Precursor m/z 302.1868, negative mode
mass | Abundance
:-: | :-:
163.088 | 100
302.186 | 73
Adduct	[M-H]-
Neutral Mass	303.1947
Candidate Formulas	C12H26ClN7 (+0.8 ppm), C17H25N3O2 (-2.0 ppm), C10H25N9S (-4.2 ppm); 10 CHNOPSFCl formulas within 10 ppm
Formula	C17H25N3O2
Groups	amide, pyridine
Smiles	CC(C)c1ccc(C(=O)NC2(CC(N)=O)CCCCC2)cn1
Instrument	Bruker timsTOF Pro 2
Collision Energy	20 eV
Ccs	202.7
